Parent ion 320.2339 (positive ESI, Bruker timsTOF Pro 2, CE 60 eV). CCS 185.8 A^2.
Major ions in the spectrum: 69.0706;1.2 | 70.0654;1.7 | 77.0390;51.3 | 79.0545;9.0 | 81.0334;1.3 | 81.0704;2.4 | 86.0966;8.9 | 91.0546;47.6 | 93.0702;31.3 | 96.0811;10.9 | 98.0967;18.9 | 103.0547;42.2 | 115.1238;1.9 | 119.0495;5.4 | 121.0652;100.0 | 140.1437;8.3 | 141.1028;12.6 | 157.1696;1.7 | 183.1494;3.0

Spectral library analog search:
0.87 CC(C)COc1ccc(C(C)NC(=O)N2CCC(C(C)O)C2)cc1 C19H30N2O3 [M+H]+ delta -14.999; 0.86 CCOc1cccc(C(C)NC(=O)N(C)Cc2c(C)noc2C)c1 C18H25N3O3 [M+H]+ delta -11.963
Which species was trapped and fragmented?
[M+H]+
State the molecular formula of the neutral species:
C18H29N3O2
Tentative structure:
CC(C)N1CCCC(CNC(=O)NC2CCCc3occc32)C1
Chemical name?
1-{[1-(propan-2-yl)piperidin-3-yl]methyl}-3-(4,5,6,7-tetrahydro-1-benzofuran-4-yl)urea
